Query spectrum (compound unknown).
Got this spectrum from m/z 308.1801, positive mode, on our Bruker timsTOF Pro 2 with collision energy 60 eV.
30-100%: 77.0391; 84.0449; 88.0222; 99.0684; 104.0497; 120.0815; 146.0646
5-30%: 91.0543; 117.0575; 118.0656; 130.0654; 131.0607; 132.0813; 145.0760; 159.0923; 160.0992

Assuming [M+H]+, subtracting the adduct gives 308.1801 - 1.0073 = 307.1728 Da for the neutral.
Even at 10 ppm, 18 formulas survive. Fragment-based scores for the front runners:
C16H25N3OS +3.2 ppm, 70%
C18H23F2NO -6.3 ppm, 62%
C18H26ClNO +8.2 ppm, 62%
C17H26NO2P +8.8 ppm, 62%
C13H21N7O2 -9.3 ppm, 70%
Product-ion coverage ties C16H25N3OS with C13H21N7O2; formula assigned as C16H25N3OS (+3.2 ppm, RDBE 6).
Going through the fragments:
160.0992 C10H12N2+, loss of C6H14NOS
146.0646 C6H12NOS+, loss of C10H14N2
120.0815 C8H10N+, loss of C8H16N2OS
118.0656 C8H8N+, loss of C8H18N2OS
104.0497 C7H6N+, loss of C9H20N2OS
99.0684 C5H9NO+, loss of C11H17N2S
88.0222 C3H6NS+, loss of C13H20N2O
84.0449 C4H6NO+, loss of C12H20N2S
77.0391 C6H5+, loss of C10H21N3OS; phenyl
Everything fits CSCC(=O)NC(C)CN1CCN(c2ccccc2)CC1, a C16H25N3OS molecule.
